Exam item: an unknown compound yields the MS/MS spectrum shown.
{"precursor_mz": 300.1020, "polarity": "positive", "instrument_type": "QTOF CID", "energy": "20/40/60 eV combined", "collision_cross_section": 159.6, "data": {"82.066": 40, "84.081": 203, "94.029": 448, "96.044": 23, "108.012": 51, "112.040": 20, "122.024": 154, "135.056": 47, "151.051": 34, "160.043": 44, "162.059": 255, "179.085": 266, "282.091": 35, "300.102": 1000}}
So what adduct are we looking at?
[M+H]+
Provide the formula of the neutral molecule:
C12H17N3O4S
Structure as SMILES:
CS(=O)(=O)N1CCC(CNC(=O)c2ncccc2O)C1
